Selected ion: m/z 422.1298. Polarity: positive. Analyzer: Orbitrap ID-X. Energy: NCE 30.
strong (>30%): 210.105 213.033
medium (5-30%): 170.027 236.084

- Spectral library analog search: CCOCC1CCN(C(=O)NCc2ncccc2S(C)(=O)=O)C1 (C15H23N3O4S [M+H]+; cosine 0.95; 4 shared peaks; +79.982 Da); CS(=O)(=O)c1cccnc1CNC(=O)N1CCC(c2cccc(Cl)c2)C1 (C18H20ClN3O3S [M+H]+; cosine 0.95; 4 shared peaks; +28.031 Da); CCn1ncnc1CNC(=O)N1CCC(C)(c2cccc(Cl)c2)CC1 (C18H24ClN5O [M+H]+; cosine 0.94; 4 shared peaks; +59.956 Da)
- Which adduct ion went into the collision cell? [M+H]+
- Neutral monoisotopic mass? 421.1227
- Neutral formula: C20H24ClN3O3S
- Structure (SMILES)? CC1(c2ccc(Cl)cc2)CCN(C(=O)NCc2ncccc2S(C)(=O)=O)CC1
